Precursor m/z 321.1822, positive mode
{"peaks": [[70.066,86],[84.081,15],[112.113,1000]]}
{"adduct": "[M+H]+", "formula": "C17H24N2O4", "fragments": "112.113 C7H14N+; 70.066 C4H8N+", "smiles": "CCCN1CCCC1C(=O)NCCOc1ccc(C(=O)O)cc1", "instrument": "Bruker timsTOF Pro 2", "collision_energy": "40 eV"}
